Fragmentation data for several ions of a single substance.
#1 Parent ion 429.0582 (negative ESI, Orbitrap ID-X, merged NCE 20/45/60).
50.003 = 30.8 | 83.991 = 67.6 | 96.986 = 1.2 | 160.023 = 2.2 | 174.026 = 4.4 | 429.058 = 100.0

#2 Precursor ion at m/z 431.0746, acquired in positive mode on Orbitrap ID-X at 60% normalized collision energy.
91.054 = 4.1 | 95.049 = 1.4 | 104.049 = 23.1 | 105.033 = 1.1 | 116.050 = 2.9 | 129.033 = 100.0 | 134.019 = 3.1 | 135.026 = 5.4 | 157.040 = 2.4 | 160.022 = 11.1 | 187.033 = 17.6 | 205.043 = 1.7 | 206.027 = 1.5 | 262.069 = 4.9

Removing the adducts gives 430.0655 from 429.0582 as [M-H]-; 430.0673 from 431.0746 as [M+H]+.
{"formula": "C21H14N6OS2", "fragments": "from the [M-H]- precursor, 83.991 C3H2NS-", "smiles": "O=c1c(N=Nc2nccs2)c(-c2ccccc2)[nH]n1-c1nc(-c2ccccc2)cs1", "name": "BTSA1"}
